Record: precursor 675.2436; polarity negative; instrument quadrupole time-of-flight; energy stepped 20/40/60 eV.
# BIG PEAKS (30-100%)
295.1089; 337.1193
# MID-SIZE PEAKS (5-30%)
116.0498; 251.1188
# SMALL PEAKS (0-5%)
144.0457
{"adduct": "[2M-H]-", "formula": "C19H18N2O4", "fragments": "337.1193 C19H17N2O4-, 295.1089 C17H15N2O3-, 251.1188 C16H15N2O-", "smiles": "CC(=O)N1c2ccccc2CC1C(=O)NCc1cccc(C(=O)O)c1"}
